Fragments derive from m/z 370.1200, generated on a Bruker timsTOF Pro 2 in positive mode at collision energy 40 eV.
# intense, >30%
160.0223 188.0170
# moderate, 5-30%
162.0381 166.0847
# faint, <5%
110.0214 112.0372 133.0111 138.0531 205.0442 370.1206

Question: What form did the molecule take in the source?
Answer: [M+H]+
Question: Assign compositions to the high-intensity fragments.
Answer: 188.0170 C10H6NOS+; 166.0847 C7H11F3N+; 138.0531 C5H7F3N+
Question: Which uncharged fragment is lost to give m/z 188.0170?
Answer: C7H13F3N2
Question: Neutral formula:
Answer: C17H18F3N3OS
Question: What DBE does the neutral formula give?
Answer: 9
Question: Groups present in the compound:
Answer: amide, tertiary amine, benzene ring, piperidine, thiazole, trifluoromethyl
Question: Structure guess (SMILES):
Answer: O=C(NC1CCN(CC(F)(F)F)CC1)c1cnc(-c2ccccc2)s1
